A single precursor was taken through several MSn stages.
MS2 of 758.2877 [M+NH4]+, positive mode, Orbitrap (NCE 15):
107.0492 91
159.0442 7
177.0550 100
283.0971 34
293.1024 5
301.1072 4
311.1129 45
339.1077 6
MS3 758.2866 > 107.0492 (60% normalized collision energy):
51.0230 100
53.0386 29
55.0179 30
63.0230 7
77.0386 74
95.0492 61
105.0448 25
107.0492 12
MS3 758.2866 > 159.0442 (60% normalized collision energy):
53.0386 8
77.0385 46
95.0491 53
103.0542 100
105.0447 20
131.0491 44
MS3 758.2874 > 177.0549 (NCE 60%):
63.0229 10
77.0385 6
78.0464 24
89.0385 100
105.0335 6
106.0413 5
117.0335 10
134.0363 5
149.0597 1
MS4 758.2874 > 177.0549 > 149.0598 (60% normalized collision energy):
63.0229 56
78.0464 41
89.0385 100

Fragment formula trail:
C34H48NO18+ -(C27H41NO17)-> C7H7O+
C34H48NO18+ -(C24H41NO16)-> C10H7O2+
C34H48NO18+ -(C24H39NO15)-> C10H9O3+ -(CO)-> C9H9O2+
Formula: C34H44O18
Smiles: COc1cc(C=CC(=O)OC(C)(C)C(OC2OC(CO)C(O)C(O)C2O)C(=O)OCc2ccc(OC3OC(CO)C(O)C(O)C3O)cc2)ccc1O
